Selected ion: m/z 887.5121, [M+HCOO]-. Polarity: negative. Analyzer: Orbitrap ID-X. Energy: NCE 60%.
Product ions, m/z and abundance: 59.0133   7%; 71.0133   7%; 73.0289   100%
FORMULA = C43H74N2O14
FRAGMENTS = 73.0289 C3H5O2-; 71.0133 C3H3O2-; 59.0133 C2H3O2-
NAME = Spiramycin
SMILES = COC1C(O)CC(=O)OC(C)CC=CC=CC(OC2CCC(N(C)C)C(C)O2)C(C)CC(CC=O)C1OC1OC(C)C(OC2CC(C)(O)C(O)C(C)O2)C(N(C)C)C1O
MAIN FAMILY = Streptomycetaceae
